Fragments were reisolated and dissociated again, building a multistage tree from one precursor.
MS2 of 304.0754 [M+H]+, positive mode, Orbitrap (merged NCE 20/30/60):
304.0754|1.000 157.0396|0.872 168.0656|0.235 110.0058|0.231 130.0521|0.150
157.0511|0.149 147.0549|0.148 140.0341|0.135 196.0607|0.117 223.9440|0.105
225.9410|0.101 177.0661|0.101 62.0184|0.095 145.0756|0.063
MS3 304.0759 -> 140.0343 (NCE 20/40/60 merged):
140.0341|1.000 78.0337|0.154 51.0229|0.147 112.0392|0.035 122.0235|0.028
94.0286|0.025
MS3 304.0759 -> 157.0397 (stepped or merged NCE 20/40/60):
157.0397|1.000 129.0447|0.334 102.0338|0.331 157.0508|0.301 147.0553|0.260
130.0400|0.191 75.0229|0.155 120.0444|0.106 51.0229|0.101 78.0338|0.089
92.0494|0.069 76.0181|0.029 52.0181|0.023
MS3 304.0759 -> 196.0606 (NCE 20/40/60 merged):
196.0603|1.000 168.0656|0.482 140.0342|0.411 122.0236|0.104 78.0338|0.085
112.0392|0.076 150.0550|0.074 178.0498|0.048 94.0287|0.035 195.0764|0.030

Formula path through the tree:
C14H14N3O3S+ -(C5H9NO2S)-> C9H5N2O+
Q: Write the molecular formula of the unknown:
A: C14H13N3O3S
Q: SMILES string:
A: O=C(c1ccc2nccnc2c1)N1CC2CC1CS2(=O)=O
